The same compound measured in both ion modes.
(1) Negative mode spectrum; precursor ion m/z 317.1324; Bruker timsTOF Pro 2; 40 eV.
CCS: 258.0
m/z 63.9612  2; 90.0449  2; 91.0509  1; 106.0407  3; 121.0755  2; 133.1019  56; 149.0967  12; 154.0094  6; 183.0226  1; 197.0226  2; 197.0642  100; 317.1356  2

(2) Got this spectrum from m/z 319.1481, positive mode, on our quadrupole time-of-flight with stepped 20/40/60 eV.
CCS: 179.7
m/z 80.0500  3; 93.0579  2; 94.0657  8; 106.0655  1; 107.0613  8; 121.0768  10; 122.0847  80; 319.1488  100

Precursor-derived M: 318.1397 from 317.1324 as [M-H]-, 318.1408 from 319.1481 as [M+H]+.
{"formula": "C17H22N2O2S", "fragments": "from the [M-H]- precursor, 197.0642 C10H13O2S-, 154.0094 C7H6O2S-, 133.1019 C10H13-", "name": "N-(2,4-dimethylpyridin-3-yl)-4-(2-methylpropyl)benzene-1-sulfonamide", "smiles": "Cc1ccnc(C)c1NS(=O)(=O)c1ccc(CC(C)C)cc1"}
